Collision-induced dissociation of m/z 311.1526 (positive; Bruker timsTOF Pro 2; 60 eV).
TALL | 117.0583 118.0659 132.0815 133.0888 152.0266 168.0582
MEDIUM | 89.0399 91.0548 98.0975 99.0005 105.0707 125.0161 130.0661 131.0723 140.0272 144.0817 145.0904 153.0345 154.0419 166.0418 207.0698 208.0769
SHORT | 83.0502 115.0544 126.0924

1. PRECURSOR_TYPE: [M+H]+
2. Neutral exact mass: 310.1448
3. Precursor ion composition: C16H24ClN2O2+
4. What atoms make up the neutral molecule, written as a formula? C16H23ClN2O2
5. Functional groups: carboxylic acid, tertiary amine, aniline nitrogen, benzene ring, piperazine, aryl chloride
6. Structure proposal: Cc1ccc(Cl)cc1N1CCN(CCCCC(=O)O)CC1
7. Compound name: 5-[4-(5-chloro-2-methylphenyl)piperazin-1-yl]pentanoic acid
